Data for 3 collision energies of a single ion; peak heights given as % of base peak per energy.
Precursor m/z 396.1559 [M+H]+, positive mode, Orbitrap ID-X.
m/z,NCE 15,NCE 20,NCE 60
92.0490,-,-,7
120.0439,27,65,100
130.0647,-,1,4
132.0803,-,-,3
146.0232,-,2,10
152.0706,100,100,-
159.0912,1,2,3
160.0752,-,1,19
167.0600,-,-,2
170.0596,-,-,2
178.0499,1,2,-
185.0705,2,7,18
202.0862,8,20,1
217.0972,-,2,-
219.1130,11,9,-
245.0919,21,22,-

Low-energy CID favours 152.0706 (C8H10NO2+), whereas high-energy CID favours 120.0439 (C7H6NO+).
Formula: C21H21N3O5
Class: Organic acids and derivatives / Carboxylic acids and derivatives
Smiles: C(=O)(Nc1ccccc1C(=O)OC)NC(Cc1c[nH]c2ccccc12)C(=O)OC
